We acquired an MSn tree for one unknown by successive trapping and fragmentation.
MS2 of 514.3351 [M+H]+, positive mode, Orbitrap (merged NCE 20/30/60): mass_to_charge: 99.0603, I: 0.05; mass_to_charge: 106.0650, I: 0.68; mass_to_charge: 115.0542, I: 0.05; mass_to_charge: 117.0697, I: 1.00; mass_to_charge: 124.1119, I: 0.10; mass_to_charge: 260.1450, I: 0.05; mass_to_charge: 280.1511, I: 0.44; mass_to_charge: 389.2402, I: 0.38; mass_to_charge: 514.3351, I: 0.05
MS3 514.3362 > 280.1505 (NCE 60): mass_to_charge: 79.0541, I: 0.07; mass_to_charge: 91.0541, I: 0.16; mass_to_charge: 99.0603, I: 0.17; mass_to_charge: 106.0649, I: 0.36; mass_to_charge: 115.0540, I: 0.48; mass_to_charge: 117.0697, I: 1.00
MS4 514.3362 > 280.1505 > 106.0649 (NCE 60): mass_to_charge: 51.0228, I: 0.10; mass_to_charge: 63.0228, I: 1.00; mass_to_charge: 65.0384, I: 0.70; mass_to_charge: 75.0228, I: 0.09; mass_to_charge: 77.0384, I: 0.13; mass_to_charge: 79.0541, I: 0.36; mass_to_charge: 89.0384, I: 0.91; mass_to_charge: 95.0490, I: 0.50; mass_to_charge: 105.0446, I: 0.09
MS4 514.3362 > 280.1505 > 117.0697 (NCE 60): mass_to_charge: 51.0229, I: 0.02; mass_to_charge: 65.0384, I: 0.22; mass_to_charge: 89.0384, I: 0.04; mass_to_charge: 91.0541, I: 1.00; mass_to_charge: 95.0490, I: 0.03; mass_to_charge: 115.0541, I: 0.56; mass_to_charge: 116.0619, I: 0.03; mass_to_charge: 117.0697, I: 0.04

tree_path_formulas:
C29H42F2N5O+ -(C13H22N4)-> C16H20F2NO+ -(C9H12F2O)-> C7H8N+
C29H42F2N5O+ -(C13H22N4)-> C16H20F2NO+ -(C7H11F2NO)-> C9H9+
1. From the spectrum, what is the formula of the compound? C29H41F2N5O
2. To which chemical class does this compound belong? Alkaloids and derivatives > Tropane alkaloids
3. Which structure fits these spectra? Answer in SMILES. Cc1nnc(C(C)C)n1C1CC2CCC(C1)N2CCC(NC(=O)C1CCC(F)(F)CC1)c1ccccc1
4. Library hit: Maraviroc
